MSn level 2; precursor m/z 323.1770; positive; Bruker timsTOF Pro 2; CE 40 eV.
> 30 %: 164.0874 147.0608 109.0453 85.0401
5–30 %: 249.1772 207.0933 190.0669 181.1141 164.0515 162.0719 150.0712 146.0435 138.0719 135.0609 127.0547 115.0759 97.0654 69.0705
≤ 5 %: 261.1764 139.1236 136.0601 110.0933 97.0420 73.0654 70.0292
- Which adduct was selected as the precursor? [M+H]+
- Which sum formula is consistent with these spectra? C17H23FN2O3
- Best-matching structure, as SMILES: c1c(F)cccc1C1CN(C(=O)C(CC)(CC)C(=O)O)CC1N
